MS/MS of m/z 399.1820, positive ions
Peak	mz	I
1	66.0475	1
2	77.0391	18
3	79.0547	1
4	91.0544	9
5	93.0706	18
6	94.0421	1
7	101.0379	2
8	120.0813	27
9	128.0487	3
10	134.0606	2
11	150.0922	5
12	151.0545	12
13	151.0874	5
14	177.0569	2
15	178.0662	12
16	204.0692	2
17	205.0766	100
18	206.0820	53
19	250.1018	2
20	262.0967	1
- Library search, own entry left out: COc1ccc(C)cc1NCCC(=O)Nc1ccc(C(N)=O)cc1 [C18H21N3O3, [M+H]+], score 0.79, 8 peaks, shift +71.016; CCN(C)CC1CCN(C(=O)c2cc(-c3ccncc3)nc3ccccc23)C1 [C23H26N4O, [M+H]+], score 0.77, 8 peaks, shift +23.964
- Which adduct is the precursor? [M+H]+
- Top-ranked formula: C24H22N4O2
- Which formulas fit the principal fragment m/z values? 205.0766 C14H9N2+; 150.0922 C9H12NO+; 120.0813 C8H10N+; 91.0544 C7H7+; 77.0391 C6H5+
- Resolved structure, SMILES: c1cccc2nc(-c3ccncc3)cc(C(=O)NCc3ncc(C)c(OC)c3C)c12
- Instrument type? Bruker timsTOF Pro 2
- Which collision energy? 60 eV
- Collision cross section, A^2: 207.9
